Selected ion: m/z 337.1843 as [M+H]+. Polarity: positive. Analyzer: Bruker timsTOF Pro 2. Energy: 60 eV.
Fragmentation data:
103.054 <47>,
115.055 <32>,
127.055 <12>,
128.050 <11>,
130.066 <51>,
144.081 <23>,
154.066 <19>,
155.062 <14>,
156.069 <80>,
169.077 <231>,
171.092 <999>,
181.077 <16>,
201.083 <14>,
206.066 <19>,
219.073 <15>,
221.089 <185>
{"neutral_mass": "336.1762", "formula": "C17H22F2N4O", "name": "1-{2-[1-(difluoromethyl)-1H-imidazol-2-yl]-1-phenylethyl}-3-methyl-3-(propan-2-yl)urea", "smiles": "CC(C)N(C)C(=O)NC(Cc1nccn1C(F)F)c1ccccc1"}
